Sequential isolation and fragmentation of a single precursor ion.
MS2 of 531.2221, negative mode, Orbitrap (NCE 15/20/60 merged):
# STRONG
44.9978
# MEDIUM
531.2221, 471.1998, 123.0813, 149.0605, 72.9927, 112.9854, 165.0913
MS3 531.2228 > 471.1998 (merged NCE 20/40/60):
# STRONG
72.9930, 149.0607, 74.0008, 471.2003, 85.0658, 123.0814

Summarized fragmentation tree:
C28H35O10- -(C2H4O2)-> C26H31O8-
1. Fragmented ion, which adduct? [M+HCOO]-
2. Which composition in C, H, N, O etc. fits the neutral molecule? C27H34O8
3. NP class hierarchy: Terpenoids > Triterpenoids
4. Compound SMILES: C=C1C2CCC3(C)C(c4ccoc4)OC(=O)CC13OC1CC(=O)C(C)(C)C(C(O)C(=O)OC)C12C
5. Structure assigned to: Methyl 6-hydroxyangolensate
